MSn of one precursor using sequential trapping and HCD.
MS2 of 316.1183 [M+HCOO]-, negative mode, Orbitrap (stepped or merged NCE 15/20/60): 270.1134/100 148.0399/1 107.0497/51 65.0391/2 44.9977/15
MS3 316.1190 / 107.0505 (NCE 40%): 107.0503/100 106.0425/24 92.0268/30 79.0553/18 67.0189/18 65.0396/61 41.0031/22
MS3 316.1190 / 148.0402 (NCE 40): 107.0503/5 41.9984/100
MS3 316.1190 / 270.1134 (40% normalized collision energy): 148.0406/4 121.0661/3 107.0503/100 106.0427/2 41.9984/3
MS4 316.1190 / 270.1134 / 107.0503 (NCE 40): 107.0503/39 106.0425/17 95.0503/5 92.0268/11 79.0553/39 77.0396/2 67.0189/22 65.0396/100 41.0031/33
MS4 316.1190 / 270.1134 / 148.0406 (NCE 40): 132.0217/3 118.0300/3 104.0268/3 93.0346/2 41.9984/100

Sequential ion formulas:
C17H18NO5-, minus C10H11NO4 gives C7H7O-
C17H18NO5-, minus C9H12O3 gives C8H6NO2-
C17H18NO5-, minus CH2O2 gives C16H16NO3-, minus C9H9NO2 gives C7H7O-
C17H18NO5-, minus CH2O2 gives C16H16NO3-, minus C8H10O gives C8H6NO2-
FORMULA	C16H17NO3
SMILES	COc1cccc(CNC(=O)Cc2cccc(O)c2)c1
